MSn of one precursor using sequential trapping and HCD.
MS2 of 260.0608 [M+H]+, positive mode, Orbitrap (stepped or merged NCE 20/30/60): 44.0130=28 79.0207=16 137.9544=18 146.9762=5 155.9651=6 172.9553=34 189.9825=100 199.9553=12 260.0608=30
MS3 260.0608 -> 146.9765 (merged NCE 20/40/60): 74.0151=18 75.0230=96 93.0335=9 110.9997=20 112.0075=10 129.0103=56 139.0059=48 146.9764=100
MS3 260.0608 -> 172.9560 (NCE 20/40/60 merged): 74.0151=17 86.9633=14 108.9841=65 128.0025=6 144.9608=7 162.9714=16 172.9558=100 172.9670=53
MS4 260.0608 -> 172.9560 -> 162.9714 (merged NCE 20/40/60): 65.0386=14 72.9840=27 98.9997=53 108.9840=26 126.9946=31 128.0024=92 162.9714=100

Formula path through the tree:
C12H16Cl2NO+ -(C6H11NO)-> C6H5Cl2+
C12H16Cl2NO+ -(C5H13N)-> C7H3Cl2O+
Candidate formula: C12H15Cl2NO. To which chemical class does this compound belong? Benzene and substituted derivatives / Benzoic acids and derivatives. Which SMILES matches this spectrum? CCCC(C)NC(=O)c1ccc(Cl)c(Cl)c1.
